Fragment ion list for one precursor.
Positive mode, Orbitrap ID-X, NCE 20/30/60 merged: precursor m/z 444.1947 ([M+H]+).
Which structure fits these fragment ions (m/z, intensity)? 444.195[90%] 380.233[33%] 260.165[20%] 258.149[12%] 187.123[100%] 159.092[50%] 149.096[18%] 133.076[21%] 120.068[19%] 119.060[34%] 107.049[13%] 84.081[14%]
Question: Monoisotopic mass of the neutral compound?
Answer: 443.1879
Question: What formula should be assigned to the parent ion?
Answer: C23H30N3O4S+
Question: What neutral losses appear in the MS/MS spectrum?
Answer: O2S (sulfur dioxide) to 380.233
Question: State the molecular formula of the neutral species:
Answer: C23H29N3O4S
Question: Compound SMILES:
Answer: CC(C)c1ccc(OCC(=O)N2CCC(N3c4ccccc4N(C)S3(=O)=O)CC2)cc1
